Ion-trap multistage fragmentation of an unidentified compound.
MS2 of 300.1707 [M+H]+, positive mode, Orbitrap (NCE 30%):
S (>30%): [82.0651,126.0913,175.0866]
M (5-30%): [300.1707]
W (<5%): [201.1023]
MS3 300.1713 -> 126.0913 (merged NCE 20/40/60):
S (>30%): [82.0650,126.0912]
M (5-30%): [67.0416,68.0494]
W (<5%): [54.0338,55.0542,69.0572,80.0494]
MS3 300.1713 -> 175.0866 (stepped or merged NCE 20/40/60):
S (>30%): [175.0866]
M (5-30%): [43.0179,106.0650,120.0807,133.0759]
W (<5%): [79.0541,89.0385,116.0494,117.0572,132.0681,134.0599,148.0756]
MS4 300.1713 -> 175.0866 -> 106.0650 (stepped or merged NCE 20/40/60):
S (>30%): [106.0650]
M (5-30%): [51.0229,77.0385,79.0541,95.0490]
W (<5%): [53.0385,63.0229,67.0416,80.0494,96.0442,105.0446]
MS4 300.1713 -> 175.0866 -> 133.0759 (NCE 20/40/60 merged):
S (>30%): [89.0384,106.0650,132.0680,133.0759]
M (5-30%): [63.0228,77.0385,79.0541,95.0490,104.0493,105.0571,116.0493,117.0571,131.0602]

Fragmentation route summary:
C17H22N3O2+ -(C10H10N2O)-> C7H12NO+
C17H22N3O2+ -(C7H11NO)-> C10H11N2O+ -(C3H3NO)-> C7H8N+
C17H22N3O2+ -(C7H11NO)-> C10H11N2O+ -(C2H2O)-> C8H9N2+
formula: C17H21N3O2
smiles: Cc1ncc(-c2ccc(NC(=O)CCC3CCNC3)cc2)o1
